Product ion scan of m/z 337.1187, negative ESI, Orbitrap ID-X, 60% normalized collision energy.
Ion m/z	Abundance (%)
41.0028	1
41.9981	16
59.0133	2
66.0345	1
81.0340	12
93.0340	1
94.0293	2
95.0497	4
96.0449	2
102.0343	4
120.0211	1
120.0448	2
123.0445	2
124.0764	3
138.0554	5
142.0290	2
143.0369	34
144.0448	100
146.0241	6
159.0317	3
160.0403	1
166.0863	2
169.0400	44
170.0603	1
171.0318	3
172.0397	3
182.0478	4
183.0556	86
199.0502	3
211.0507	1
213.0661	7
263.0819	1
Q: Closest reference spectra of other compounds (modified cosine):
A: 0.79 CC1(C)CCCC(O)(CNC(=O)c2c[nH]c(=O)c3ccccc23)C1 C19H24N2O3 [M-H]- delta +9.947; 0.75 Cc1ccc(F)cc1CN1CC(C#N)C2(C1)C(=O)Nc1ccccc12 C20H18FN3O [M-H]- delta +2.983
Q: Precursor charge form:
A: [M-H]-
Q: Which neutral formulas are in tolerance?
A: C19H18N2O4 (-2.0 ppm), C12H20F6N2S (+2.5 ppm), C10H17F3N8S (+3.2 ppm), C18H21F2O2P (+3.7 ppm); 36 CHNOPSFCl formulas within 5 ppm
Q: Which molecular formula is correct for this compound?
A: C19H18N2O4
Q: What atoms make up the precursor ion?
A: C19H17N2O4-
Q: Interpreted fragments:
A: 183.0556 C11H7N2O-; 169.0400 C10H5N2O-; 144.0448 C9H6NO-; 143.0369 C9H5NO-; 41.9981 CNO-
Q: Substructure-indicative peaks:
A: 41.9981 = cyanate
Q: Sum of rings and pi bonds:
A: 12
Q: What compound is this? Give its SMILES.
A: Cc1ccc(C2COCCN2C(=O)c2c[nH]c(=O)c3ccccc23)o1
